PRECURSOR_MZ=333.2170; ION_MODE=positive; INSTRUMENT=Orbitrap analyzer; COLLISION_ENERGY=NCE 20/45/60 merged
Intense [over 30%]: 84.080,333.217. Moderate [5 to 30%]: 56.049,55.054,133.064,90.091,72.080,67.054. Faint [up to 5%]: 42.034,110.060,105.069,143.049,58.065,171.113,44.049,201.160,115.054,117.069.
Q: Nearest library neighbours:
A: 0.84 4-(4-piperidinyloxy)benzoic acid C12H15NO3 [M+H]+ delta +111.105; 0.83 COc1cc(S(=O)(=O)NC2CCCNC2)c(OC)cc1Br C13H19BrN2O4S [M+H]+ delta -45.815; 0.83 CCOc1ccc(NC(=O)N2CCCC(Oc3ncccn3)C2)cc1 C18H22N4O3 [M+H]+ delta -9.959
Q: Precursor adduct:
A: [M+H]+
Q: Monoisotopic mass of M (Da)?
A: 332.2100
Q: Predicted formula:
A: C19H28N2O3
Q: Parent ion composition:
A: C19H29N2O3+
Q: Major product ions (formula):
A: 84.080 C5H10N+, 56.049 C3H6N+, 55.054 C4H7+
Q: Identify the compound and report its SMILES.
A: CN(CCCO)C1CCN(C(=O)C2(O)Cc3ccccc3C2)CC1
